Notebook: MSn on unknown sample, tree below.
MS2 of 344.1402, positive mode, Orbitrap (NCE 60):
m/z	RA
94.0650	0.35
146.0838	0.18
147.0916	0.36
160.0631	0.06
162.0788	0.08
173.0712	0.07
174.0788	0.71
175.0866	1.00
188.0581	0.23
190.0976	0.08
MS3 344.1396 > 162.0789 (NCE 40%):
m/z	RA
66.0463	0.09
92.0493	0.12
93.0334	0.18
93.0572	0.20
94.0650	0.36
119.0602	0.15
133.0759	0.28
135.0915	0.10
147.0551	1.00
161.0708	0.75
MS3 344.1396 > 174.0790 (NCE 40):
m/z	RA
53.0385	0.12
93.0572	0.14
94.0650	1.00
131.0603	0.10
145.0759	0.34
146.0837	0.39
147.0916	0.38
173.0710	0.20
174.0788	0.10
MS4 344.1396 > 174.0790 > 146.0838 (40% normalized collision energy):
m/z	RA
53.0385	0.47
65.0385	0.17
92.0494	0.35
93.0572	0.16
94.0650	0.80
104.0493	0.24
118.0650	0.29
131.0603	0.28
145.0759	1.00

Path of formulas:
C18H19FN3O3+ -(C9H9FNO2)-> C9H10N2O+
C18H19FN3O3+ -(C8H9FNO2)-> C10H10N2O+ -(CO)-> C9H10N2+
Adduct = [M+H]+
Formula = C18H18FN3O3
Smiles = Cn1cc(-c2ccco2)nc1CCNC(=O)COc1ccc(F)cc1
